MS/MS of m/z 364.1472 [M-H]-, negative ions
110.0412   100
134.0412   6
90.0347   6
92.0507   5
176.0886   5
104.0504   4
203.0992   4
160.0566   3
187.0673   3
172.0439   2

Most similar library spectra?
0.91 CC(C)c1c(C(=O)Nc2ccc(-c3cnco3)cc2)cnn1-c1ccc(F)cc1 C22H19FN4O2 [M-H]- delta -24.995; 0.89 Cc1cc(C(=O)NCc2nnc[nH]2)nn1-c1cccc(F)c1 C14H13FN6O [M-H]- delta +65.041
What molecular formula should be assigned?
C21H20FN3O2
PRECURSOR_FORMULA:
C21H19FN3O2-
Major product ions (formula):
203.0992 C12H12FN2-, 104.0504 C7H6N-, 92.0507 C6H6N-, 90.0347 C6H4N-
Q: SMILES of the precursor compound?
CC(C)c1c(C(=O)Nc2ccc3c(c2)COC3)cnn1-c1ccc(F)cc1
What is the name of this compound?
N-(1,3-dihydro-2-benzofuran-5-yl)-1-(4-fluorophenyl)-5-(propan-2-yl)-1H-pyrazole-4-carboxamide
Instrument:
Bruker timsTOF Pro 2
Energy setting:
60 eV
Collision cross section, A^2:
197.8
